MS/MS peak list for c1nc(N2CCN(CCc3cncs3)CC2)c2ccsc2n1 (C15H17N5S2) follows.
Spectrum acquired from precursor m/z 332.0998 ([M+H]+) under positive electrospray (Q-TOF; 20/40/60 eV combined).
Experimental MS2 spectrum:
112.0225 8 (C5H6NS+); 135.0019 16 (C6H3N2S+); 151.0316 9 (C7H7N2S+); 164.0288 6 (C7H6N3S+); 178.0443 93 (C8H8N3S+); 204.0599 24 (C10H10N3S+); 233.0865 5 (C11H13N4S+); 332.1006 100 (C15H18N5S2+)
Collision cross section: 171.9
